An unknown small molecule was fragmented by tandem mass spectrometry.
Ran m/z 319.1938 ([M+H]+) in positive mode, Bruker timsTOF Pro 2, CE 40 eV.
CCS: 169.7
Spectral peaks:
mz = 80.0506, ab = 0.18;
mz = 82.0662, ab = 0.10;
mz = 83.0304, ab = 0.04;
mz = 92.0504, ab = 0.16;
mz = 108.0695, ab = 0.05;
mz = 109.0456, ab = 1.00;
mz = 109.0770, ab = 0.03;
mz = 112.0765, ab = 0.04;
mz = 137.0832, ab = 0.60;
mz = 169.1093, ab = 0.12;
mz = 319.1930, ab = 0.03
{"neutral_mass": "318.1856", "precursor_ion": "C17H24FN4O+", "formula": "C17H23FN4O", "rdbe": "8", "groups": "methoxy; tertiary amine; benzene ring; pyrrolidine; aryl fluoride", "smiles": "COC1CN(C(C)CCc2cccc(F)c2)CC1c1c[nH]nn1"}
